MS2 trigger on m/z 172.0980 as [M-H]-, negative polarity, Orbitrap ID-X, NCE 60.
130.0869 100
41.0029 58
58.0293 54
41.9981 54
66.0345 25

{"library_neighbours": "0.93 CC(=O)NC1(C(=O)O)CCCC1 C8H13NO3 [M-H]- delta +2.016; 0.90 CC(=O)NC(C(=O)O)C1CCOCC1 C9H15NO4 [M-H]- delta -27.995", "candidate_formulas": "C8H15NO3 (+0.5 ppm)", "formula": "C8H15NO3", "neutral_losses": "C2H2O (ketene) to 130.0869", "diagnostic_ions": "41.9981 = cyanate", "class": "Organic acids and derivatives > Carboxylic acids and derivatives > Amino acids, peptides, and analogues", "np_class": "Amino acids and Peptides; Small peptides", "smiles": "CC(=O)NC(CC(C)C)C(=O)O", "name": "N-Acetyl-L-leucine", "reported_from": "Phaseolus vulgaris, Mus musculus"}
